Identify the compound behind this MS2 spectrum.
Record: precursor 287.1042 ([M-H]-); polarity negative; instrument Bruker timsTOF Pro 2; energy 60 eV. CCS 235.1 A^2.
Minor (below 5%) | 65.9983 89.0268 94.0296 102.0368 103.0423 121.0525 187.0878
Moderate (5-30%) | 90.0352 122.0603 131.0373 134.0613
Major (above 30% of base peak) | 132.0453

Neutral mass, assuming [M-H]-: 287.1042 + 1.0073 = 288.1115 Da.
Exam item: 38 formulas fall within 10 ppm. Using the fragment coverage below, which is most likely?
C8H16N8O2S -0.8 ppm, 100%
C15H16N2O4 +1.6 ppm, 100%
C10H17ClN6O2 +4.6 ppm, 100%
C9H17N6O3P +5.2 ppm, 100%
C15H17ClN4 -9.4 ppm, 100%
The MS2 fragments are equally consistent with C15H16N2O4 and with C15H17ClN4; C15H16N2O4 is the formula (+1.6 ppm, RDBE 9).
Fragment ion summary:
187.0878 C11H11N2O-, loss of C4H4O3
134.0613 C8H8NO-, loss of C7H7NO3
132.0453 C8H6NO-, loss of C7H9NO3
131.0373 C8H5NO-, loss of C7H10NO3
122.0603 C7H8NO-, loss of C8H7NO3
94.0296 C5H4NO-, loss of C10H11NO3
90.0352 C6H4N-, loss of C9H11NO4
65.9983 C3NO-, loss of C12H15NO3
Substructures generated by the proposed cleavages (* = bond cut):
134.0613 *c1cc2nc(C)ccc2o1
132.0453 *c1cc2nc(C)ccc2o1
131.0373 *c1cc2nc(C)ccc2o1
Output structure Cc1ccc2oc(C(=O)N3CCCCC3C(=O)O)cc2n1, formula C15H16N2O4.
